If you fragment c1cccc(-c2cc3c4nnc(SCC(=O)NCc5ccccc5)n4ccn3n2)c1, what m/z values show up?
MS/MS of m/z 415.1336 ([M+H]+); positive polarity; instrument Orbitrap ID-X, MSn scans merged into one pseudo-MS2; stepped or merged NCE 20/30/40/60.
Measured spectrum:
strong (>30%): 91.054, 238.043, 266.050, 308.060, 415.133
medium (5-30%): 65.038, 77.038, 140.049, 167.060, 185.017, 194.071, 206.071, 211.033, 212.082, 236.093, 237.036, 252.046, 280.065
weak (<5%): 184.022, 209.082
